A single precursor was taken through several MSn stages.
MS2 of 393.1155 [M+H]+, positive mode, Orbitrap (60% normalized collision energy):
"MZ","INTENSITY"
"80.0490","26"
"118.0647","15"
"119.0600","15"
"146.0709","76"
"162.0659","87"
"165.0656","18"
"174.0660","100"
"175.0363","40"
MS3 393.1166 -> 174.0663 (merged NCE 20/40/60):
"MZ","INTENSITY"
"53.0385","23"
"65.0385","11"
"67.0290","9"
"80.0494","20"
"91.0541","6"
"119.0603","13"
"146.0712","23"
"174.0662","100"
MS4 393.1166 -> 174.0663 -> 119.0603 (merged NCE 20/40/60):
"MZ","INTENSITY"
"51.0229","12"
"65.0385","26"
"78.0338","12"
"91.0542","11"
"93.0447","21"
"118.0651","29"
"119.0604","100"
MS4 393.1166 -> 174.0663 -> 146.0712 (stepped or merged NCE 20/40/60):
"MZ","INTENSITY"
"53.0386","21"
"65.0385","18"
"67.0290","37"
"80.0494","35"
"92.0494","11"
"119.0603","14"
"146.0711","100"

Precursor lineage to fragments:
C18H16F3N4O3+ -(C9H8F3NO2)-> C9H8N3O+ -(C2HNO)-> C7H7N2+
C18H16F3N4O3+ -(C9H8F3NO2)-> C9H8N3O+ -(CO)-> C8H8N3+
- Formula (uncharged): C18H15F3N4O3
- SMILES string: O=C(Cc1ccc(OC(F)(F)F)cc1)N1CCc2nc3cc[nH]n3c(=O)c2C1
- Name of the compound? 7-{2-[4-(trifluoromethoxy)phenyl]acetyl}-5,6,7,8-tetrahydropyrazolo[1,5-a]pyrido[4,3-d]pyrimidin-9(1H)-one
